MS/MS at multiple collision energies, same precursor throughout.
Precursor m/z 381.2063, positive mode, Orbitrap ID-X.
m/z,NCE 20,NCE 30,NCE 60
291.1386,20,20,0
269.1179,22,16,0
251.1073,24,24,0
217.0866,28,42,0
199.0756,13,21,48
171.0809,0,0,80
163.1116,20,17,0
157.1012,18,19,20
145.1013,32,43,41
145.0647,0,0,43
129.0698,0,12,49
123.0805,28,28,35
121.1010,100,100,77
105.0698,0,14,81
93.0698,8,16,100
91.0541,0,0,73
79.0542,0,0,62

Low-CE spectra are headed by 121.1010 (C9H13+); high-CE spectra are headed by 93.0698 (C7H9+).
What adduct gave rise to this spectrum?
[M+H-H2O]+
Peak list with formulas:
291.1386 C20H19O2+, 269.1179 C17H17O3+, 251.1073 C17H15O2+, 217.0866 C13H13O3+, 199.0756 C13H11O2+, 171.0809 C12H11O+, 163.1116 C11H15O+, 157.1012 C12H13+
Candidate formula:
C24H30O5
Record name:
beraprost
Annotated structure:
OC(C=CC1C(O)CC2Oc3c(CCCC(=O)O)cccc3C21)C(C)CC#CC
